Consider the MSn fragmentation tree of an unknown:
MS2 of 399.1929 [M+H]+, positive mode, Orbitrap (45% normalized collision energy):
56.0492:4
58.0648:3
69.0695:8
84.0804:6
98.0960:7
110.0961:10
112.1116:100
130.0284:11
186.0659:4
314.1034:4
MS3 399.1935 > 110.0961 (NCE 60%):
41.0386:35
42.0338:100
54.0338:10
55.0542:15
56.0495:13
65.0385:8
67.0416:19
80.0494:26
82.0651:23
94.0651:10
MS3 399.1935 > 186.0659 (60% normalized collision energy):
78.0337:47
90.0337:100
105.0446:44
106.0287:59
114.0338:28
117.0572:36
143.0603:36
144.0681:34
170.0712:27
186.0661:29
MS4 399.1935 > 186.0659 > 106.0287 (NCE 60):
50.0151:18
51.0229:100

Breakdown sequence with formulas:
C23H23N6O+ -(C16H11N5O)-> C7H12N+
FORMULA: C23H22N6O
SMILES: N#Cc1ccc(-c2nc(-c3ccc4c(c3)ncn4CCN3CCCCC3)no2)cc1
NAME: 4-(3-{1-[2-(PIPERIDIN-1-YL)ETHYL]-1H-1,3-BENZODIAZOL-5-YL}-1,2,4-OXADIAZOL-5-YL)BENZONITRILE
